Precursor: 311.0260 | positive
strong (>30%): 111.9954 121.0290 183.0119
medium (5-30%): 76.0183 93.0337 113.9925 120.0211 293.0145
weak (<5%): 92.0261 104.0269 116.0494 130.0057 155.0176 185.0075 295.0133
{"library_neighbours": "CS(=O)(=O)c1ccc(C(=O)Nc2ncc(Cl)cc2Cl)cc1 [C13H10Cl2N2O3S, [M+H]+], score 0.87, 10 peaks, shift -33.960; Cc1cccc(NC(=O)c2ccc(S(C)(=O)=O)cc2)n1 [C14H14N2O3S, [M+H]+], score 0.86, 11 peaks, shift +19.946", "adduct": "[M+H]+", "neutral_mass": "310.0179", "formula": "C13H11ClN2O3S", "fragments": "183.0119 C8H7O3S+; 111.9954 C5H3ClN+; 76.0183 C5H2N+", "rdbe": "9", "groups": "amide, sulfone, benzene ring, pyridine, aryl chloride", "smiles": "CS(=O)(=O)c1ccc(C(=O)Nc2ccc(Cl)cn2)cc1", "name": "N-(5-chloropyridin-2-yl)-4-methanesulfonylbenzamide", "instrument": "Bruker timsTOF Pro 2", "collision_energy": "40 eV", "ccs": "174.2"}
